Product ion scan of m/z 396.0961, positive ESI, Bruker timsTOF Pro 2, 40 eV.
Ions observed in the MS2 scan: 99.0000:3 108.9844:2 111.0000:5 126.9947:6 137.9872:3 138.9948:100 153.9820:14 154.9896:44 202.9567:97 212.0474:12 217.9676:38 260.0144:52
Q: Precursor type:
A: [M+H]+
Q: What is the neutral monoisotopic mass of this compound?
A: 395.0882
Q: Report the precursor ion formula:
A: C15H21ClF2N3O3S+
Q: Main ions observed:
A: 260.0144 C10H11ClNO3S+, 217.9676 C7H5ClNO3S+, 202.9567 C7H4ClO3S+
Q: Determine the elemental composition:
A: C15H20ClF2N3O3S
Q: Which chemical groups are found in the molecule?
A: amide, secondary amine, sulfonamide, benzene ring, piperazine, aryl chloride
Q: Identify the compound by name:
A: 4-chloro-3-[2-(difluoromethyl)piperazine-1-carbonyl]-N-(propan-2-yl)benzene-1-sulfonamide
Q: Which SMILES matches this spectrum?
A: CC(C)NS(=O)(=O)c1ccc(Cl)c(C(=O)N2CCNCC2C(F)F)c1
